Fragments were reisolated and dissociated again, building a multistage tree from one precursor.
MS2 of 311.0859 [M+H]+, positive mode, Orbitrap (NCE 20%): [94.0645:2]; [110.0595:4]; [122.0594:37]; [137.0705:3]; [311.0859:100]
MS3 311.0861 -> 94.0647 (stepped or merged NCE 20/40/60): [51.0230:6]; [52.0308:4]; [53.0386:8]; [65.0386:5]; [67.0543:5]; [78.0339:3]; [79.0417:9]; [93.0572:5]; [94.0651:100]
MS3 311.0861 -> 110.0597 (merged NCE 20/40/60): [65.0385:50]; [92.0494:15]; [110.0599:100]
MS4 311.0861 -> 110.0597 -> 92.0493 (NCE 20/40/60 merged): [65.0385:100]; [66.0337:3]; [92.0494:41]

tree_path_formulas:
C14H16FN2O3S+ -(C8H8FNO3S)-> C6H8N+
C14H16FN2O3S+ -(C8H8FNO2S)-> C6H8NO+ -(H2O)-> C6H6N+
{"formula": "C14H15FN2O3S", "smiles": "COc1ncccc1CN(C)S(=O)(=O)c1ccccc1F", "name": "2-FLUORO-N-[(2-METHOXYPYRIDIN-3-YL)METHYL]-N-METHYLBENZENE-1-SULFONAMIDE"}
